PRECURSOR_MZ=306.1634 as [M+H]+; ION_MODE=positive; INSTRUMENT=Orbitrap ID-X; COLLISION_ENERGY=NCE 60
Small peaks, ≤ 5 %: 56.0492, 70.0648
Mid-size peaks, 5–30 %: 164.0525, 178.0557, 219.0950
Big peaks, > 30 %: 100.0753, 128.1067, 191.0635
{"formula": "C16H23N3OS", "groups": "tertiary amine, aniline nitrogen, benzene ring, morpholine, thiazole", "smiles": "C(CNc1nc2c(C)c(C)ccc2s1)CN1CCOCC1"}
